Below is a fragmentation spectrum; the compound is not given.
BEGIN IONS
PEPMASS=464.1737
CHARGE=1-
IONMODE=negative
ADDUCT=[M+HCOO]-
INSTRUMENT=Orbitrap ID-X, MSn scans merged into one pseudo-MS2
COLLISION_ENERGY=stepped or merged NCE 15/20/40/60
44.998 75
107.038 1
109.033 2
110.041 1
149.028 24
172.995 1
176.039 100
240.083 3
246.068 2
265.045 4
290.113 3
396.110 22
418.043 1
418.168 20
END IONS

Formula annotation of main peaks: 418.168 C23H21FN5O2-. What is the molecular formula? C23H22FN5O2. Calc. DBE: 15. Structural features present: amide, benzene ring, imidazole, pyrazole, aryl fluoride. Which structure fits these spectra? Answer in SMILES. O=C(NCCCn1ccnc1)c1nn(-c2ccc(F)cc2)cc1OCc1ccccc1.
